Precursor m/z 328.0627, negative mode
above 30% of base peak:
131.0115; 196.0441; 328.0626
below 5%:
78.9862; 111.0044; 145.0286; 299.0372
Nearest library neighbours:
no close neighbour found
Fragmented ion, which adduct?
[M-H]-
What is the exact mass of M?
329.0697
Predicted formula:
C15H14F3NO2S
What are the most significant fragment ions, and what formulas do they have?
196.0441 C9H10NO2S-; 131.0115 C6H2F3-
Tentative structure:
Cc1ccc(NCc2cc(F)c(F)c(F)c2)cc1S(C)(=O)=O
Instrument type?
Bruker timsTOF Pro 2
Which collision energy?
20 eV
Collision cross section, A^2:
172.2
